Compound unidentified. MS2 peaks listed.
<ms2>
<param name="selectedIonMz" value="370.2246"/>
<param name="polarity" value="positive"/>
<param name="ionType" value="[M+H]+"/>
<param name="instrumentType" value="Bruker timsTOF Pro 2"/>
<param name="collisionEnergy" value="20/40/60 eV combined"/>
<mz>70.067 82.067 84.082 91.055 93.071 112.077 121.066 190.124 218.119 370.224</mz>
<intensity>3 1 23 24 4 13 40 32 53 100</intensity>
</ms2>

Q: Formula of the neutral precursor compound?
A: C20H27N5O2
Q: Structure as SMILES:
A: Cc1nc2n(n1)CC(NCc1ccccc1OCC(=O)N1CCCC1)CC2
